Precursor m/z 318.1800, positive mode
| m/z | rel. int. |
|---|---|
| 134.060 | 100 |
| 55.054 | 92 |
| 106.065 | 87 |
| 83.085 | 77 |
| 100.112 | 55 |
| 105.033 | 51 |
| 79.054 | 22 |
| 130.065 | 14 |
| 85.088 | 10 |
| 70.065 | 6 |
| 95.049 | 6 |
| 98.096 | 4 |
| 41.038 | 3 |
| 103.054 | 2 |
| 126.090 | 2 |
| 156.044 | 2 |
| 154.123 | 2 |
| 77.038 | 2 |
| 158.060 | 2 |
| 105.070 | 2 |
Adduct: [M+H]+
Neutral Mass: 317.1739
Formula: C17H23N3O3
Fragments: 106.065 C7H8N+, 100.112 C6H14N+, 83.085 C6H11+, 79.054 C6H7+, 55.054 C4H7+
Smiles: Cc1noc(-c2ccccc2)c1NC(=O)NC(C)(C)C(C)(C)O
Name: 3-(3-hydroxy-2,3-dimethylbutan-2-yl)-1-(3-methyl-5-phenyl-1,2-oxazol-4-yl)urea
Instrument: Orbitrap ID-X
Collision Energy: NCE 60
